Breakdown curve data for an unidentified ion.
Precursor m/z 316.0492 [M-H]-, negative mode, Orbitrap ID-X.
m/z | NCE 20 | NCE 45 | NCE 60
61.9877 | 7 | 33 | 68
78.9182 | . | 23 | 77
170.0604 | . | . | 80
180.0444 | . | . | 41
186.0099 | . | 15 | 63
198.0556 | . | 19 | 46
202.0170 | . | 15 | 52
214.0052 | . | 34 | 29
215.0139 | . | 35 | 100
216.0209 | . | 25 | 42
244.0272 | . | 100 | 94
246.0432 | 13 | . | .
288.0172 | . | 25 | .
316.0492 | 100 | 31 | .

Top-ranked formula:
C15H12ClN3O3
Q: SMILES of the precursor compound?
CCOC(=O)c1cnc2cc(-c3ccccc3Cl)[nH]n2c1=O
